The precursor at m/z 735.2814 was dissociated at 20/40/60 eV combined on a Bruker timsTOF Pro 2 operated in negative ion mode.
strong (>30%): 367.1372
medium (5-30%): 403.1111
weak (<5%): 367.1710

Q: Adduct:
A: [2M-H]-
Q: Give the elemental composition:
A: C20H18F2N4O
Q: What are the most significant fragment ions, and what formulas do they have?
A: 367.1372 C20H17F2N4O-
